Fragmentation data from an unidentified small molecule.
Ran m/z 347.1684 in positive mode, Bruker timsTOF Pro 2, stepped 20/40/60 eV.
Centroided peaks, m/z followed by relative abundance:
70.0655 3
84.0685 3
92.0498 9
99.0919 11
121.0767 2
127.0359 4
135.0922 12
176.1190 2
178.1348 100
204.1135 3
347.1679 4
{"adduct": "[M+H]+", "fragments": "135.0922 C8H11N2+; 99.0919 C5H11N2+; 92.0498 C6H6N+", "formula": "C18H20F2N4O", "rdbe": "10", "smiles": "Fc1ccc(F)c(CNC(=O)N2CCN(Cc3ccccn3)CC2)c1"}
